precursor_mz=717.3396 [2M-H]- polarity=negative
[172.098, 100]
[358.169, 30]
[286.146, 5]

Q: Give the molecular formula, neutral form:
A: C20H25NO5
Q: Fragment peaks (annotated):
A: 286.146 C17H20NO3-; 172.098 C8H14NO3-
Q: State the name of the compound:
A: 3-[2-(5,6-dimethyl-1-benzofuran-3-yl)-N-(oxan-4-yl)acetamido]propanoic acid
Q: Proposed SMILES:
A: Cc1cc2occ(CC(=O)N(CCC(=O)O)C3CCOCC3)c2cc1C
Q: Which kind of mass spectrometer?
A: Bruker timsTOF Pro 2
Q: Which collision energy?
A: 40 eV
Q: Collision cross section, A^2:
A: 263.9
